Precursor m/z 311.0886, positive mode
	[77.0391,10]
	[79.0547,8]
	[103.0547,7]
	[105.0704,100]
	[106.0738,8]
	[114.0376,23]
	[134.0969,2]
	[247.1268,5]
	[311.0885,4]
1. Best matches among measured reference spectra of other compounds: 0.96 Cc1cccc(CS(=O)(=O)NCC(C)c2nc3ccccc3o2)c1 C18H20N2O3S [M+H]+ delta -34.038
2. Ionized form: [M+H]+
3. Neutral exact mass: 310.0810
4. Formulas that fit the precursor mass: C14H18N2O2S2 (+1.1 ppm), C10H14F3N4O2P (+2.2 ppm), C8H12F2N6O5 (-7.7 ppm), C14H10F4N4 (-9.1 ppm); 67 CHNOPSFCl formulas within 10 ppm
5. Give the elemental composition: C14H18N2O2S2
6. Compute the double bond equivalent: 7
7. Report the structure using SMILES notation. c1(CS(=O)(=O)NCCc2ncc(C)s2)ccccc1C
8. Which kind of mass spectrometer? Bruker timsTOF Pro 2
9. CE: 20/40/60 eV combined
10. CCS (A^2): 169.0
